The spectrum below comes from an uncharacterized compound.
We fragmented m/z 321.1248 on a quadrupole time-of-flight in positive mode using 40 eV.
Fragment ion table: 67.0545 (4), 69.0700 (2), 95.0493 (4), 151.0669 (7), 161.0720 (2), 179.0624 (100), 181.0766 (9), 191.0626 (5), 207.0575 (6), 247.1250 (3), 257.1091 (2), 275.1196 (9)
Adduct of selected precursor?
[M+H]+
Monoisotopic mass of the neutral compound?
320.1172
Ion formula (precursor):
C16H18FN2O4+
Label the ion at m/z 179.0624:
C9H8FN2O+
Q: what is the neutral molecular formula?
C16H17FN2O4
Can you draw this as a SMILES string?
C1(C(=O)O)CCC(C(=O)Nc2cc3c(cc2F)NC(=O)CC3)C1
